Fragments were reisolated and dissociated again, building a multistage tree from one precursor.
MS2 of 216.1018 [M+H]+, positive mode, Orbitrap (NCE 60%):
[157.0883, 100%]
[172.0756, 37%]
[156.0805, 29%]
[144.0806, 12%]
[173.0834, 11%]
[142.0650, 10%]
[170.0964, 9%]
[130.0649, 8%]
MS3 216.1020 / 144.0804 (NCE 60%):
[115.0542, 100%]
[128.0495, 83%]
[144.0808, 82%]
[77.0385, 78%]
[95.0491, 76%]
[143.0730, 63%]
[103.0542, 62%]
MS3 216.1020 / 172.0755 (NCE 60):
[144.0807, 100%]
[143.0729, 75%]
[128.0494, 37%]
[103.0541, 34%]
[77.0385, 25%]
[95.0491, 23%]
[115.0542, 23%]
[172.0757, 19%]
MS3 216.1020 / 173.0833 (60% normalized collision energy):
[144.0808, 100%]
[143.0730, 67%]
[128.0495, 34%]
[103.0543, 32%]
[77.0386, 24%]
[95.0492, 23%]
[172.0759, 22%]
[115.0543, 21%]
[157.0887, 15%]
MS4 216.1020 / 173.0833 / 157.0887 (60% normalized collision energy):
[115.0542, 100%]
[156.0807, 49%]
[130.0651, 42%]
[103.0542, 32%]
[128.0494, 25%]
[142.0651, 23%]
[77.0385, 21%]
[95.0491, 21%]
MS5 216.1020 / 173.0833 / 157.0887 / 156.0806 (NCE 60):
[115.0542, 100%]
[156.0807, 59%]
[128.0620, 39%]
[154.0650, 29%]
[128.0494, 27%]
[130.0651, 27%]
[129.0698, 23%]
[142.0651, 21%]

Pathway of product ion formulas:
C13H14NO2+, minus C3H4O2 gives C10H10N+
C13H14NO2+, minus C2H4O gives C11H10NO+
C13H14NO2+, minus C2H3O gives C11H11NO+, minus O gives C11H11N+, minus H gives C11H10N+
- Chemical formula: C13H13NO2
- What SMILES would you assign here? CCc1c(C)nc2ccccc2c1C(=O)O
